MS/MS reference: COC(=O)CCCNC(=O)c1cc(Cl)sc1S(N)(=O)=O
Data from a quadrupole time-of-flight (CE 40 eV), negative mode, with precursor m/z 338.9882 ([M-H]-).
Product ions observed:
{"peak_list": [[221.909, 3, "C5HClNO3S2-"], [195.930, 10, "C4H3ClNO2S2-"], [192.012, 5, "C9H6NO2S-"], [159.953, 100, "C4H2NO2S2-"], [80.981, 39, "C4HS-"], [77.966, 31, "NO2S-"]]}
CCS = 170.2
